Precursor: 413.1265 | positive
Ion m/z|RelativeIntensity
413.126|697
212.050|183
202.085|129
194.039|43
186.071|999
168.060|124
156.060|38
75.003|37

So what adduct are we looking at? [M+H]+. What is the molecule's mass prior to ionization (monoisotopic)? 412.1181. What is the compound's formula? C18H19F3N4O2S. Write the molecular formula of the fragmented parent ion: C18H20F3N4O2S+. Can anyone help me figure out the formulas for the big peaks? 202.085 C10H11F3N+. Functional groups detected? urea; benzene ring; trifluoromethyl. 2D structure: c1cc(C2(NC(=O)Nc3nnc(C4CCOCC4)s3)CC2)ccc1C(F)(F)F. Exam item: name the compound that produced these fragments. 1-[5-(oxan-4-yl)-1,3,4-thiadiazol-2-yl]-3-{1-[4-(trifluoromethyl)phenyl]cyclopropyl}urea. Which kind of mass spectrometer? Bruker timsTOF Pro 2. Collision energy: 20/40/60 eV combined. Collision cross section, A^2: 197.5.
